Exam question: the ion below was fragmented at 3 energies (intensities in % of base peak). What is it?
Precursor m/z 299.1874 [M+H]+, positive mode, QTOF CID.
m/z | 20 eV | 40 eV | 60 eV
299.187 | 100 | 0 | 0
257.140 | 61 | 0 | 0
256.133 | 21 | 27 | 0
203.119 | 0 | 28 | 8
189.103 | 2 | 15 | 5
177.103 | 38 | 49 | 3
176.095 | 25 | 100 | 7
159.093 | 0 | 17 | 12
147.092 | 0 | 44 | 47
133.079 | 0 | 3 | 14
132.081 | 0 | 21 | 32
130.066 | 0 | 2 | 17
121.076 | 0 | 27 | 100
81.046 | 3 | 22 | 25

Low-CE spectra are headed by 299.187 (C17H23N4O+); high-CE spectra are headed by 121.076 (C7H9N2+).
1. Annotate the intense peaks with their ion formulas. 257.140 C14H17N4O+; 256.133 C14H16N4O+; 189.103 C11H13N2O+; 177.103 C10H13N2O+; 176.095 C10H12N2O+; 159.093 C10H11N2+; 147.092 C9H11N2+; 132.081 C9H10N+
2. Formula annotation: C17H22N4O
3. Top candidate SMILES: CC(C)n1nccc1CNc1ccc2c(c1)CCCC(=O)N2
4. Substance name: 7-({[1-(propan-2-yl)-1H-pyrazol-5-yl]methyl}amino)-2,3,4,5-tetrahydro-1H-1-benzazepin-2-one
